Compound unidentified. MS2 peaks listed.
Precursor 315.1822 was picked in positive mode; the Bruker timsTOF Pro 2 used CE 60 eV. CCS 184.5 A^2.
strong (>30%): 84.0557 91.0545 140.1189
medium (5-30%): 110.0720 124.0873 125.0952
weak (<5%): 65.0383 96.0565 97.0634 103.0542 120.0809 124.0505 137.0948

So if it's [M+H]+, the molecule itself is 315.1822 - 1.0073 = 314.1749 Da.
Accurate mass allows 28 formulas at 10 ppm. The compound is C17H22N4O2 (+2.1 ppm, 9 rings plus double bonds).
Candidate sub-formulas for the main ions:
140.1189 C7H14N3+, loss of C10H9NO2
124.0873 C6H10N3+, loss of C11H13NO2
120.0809 C8H10N+, loss of C9H13N3O2
91.0545 C7H7+, loss of C10H16N4O2; benzyl/tropylium
84.0557 C3H6N3+, loss of C14H17NO2
Putative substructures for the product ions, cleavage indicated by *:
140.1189 *Nc1cc(C(C)(C)C)n[nH]1
91.0545 *Cc1ccccc1
84.0557 *Nc1cc(*)n[nH]1
Note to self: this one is CC(C)(C)c1cc(NC(=O)CNC(=O)Cc2ccccc2)[nH]n1, C17H22N4O2.
